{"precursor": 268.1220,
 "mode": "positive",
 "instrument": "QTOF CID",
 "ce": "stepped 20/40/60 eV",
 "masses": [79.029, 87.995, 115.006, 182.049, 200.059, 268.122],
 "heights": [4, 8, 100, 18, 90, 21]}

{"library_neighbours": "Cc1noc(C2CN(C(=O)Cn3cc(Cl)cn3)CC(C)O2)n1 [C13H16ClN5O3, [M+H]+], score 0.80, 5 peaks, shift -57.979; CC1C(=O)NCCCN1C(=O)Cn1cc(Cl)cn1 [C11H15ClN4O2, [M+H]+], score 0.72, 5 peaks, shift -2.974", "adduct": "[M+H]+", "candidate_formulas": "C10H19ClFN3O2 (-1.0 ppm), C10H21NO5S (+2.5 ppm), C11H23ClNO2P (-2.9 ppm), C13H18ClN3O (+3.3 ppm); 17 CHNOPSFCl formulas within 10 ppm", "formula": "C13H18ClN3O", "fragments": "200.059 C8H11ClN3O+, 182.049 C8H9ClN3+, 115.006 C4H4ClN2+, 79.029 C4H3N2+", "smiles": "O=C(Cn1cc(Cl)cn1)N(C1CCCC1)C1CC1", "name": "2-(4-chloro-1H-pyrazol-1-yl)-N-cyclopentyl-N-cyclopropylacetamide"}
